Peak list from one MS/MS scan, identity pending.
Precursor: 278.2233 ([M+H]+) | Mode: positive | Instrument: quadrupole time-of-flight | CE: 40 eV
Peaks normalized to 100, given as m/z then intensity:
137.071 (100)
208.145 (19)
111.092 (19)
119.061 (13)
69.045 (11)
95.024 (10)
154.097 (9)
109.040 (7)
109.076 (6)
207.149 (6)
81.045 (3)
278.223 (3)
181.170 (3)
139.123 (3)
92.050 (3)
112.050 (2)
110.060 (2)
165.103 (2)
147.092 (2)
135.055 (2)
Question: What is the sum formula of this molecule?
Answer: C16H27N3O
Question: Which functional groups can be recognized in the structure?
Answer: amide, pyrazole
Question: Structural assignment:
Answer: CC(C)CCn1ncc(C(=O)NCC2CC2)c1C(C)C
